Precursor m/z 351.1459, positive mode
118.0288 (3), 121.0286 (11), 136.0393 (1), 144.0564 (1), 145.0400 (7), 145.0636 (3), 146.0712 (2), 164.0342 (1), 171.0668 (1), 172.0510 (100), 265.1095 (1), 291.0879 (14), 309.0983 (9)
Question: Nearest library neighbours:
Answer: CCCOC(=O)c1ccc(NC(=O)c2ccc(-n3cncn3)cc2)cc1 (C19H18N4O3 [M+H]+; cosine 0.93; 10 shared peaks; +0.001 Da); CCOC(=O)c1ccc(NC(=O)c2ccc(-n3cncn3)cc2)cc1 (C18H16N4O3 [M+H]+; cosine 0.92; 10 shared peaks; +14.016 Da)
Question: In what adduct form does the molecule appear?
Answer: [M+H]+
Question: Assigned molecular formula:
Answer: C19H18N4O3
Question: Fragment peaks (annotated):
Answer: 309.0983 C16H13N4O3+; 291.0879 C16H11N4O2+; 172.0510 C9H6N3O+; 121.0286 C7H5O2+
Question: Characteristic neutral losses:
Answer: C3H6 (propene) to 309.0983
Question: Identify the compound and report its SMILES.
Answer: CC(C)OC(=O)c1ccc(NC(=O)c2ccc(-n3cncn3)cc2)cc1
Question: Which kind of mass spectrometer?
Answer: Bruker timsTOF Pro 2
Question: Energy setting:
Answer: 40 eV
Question: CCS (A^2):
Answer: 206.8
